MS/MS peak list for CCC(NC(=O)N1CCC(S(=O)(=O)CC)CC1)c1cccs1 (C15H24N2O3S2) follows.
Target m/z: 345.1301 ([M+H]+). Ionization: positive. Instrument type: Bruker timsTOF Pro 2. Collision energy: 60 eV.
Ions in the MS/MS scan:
| m/z | rel. int. | ion |
|---|---|---|
| 77.0066 | 2 | C2H5OS+ |
| 81.0707 | 2 |  |
| 91.0553 | 6 |  |
| 95.0170 | 10 | C2H7O2S+ |
| 97.0114 | 100 | C5H5S+ |
| 110.0193 | 3 | C6H6S+ |
| 125.0426 | 22 | C7H9S+ |
Ion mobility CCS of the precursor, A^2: 175.3
